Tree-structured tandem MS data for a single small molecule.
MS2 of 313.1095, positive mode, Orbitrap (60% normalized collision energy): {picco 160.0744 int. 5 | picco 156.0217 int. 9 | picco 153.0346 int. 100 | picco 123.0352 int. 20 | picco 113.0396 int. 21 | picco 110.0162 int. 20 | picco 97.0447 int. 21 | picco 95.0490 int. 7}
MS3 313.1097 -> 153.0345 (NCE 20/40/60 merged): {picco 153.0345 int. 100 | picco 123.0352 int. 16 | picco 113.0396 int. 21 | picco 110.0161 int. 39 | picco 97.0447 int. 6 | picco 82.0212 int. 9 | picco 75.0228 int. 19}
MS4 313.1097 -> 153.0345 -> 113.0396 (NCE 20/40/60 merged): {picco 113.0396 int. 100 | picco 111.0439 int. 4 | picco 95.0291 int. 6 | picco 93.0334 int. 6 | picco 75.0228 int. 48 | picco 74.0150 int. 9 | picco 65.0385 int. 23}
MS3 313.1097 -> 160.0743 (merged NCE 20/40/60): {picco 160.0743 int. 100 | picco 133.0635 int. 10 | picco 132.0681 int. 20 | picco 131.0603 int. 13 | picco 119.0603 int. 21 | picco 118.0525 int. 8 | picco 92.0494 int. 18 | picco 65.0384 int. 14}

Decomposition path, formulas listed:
C16H14FN4O2+ -(C8H8N4)-> C8H6FO2+ -(C2O)-> C6H6FO+
C16H14FN4O2+ -(C8H6FO2)-> C8H8N4+
1. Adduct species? [M+H]+
2. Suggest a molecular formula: C16H13FN4O2
3. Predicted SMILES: COc1ccc(F)cc1C(=O)Nc1cccc(-c2ncn[nH]2)c1
